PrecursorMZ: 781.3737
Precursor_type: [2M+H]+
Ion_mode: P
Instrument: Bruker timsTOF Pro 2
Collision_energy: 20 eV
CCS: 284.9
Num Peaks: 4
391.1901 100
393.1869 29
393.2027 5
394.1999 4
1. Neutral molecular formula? C20H27ClN4O2
